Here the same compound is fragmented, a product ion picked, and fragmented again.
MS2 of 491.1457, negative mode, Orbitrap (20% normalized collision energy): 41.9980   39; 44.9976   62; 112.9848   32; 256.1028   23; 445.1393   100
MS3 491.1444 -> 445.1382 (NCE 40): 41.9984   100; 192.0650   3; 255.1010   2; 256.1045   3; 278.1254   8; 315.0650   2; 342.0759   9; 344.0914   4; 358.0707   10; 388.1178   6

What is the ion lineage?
C21H24ClN6O6- -(CH2O2)-> C20H22ClN6O4-
- What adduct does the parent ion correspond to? [M+HCOO]-
- Proposed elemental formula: C20H23ClN6O4
- Structure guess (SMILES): Cn1c(=O)n(Cc2ccc(Cl)cc2)c(=O)c2c1nc(CN1CCOCC1)n2CC(N)=O
